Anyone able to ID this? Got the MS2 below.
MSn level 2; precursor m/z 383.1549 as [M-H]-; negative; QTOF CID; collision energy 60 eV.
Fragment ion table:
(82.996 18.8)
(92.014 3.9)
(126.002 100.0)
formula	C20H24N4O2S
groups	amide, aniline nitrogen, benzene ring, pyrrolidine, thiophene
smiles	NC(=O)c1ccc(C(=O)Nc2c(N3CCCC3)cccc2N2CCCC2)s1
